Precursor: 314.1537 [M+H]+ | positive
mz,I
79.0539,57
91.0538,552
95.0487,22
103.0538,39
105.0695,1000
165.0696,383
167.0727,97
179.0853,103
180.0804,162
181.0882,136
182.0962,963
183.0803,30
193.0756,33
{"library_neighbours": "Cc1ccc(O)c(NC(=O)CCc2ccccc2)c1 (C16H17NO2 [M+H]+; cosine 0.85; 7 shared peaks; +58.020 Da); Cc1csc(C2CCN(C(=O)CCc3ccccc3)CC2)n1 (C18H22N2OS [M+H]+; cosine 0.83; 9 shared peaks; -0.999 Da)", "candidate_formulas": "C14H20F5NO (-0.3 ppm), C22H19NO (-0.8 ppm), C14H21ClFN5 (-1.7 ppm), C17H19F4N (+3.4 ppm), C10H22F2N5O2P (-4.8 ppm); 19 CHNOPSFCl formulas within 5 ppm", "formula": "C22H19NO", "fragments": "182.0962 C13H12N+, 105.0695 C8H9+, 91.0538 C7H7+", "smiles": "O=C(CCc1ccccc1)Nc1ccc2c(c1)Cc1ccccc1-2", "instrument": "Orbitrap ID-X", "collision_energy": "60% (normalized)"}
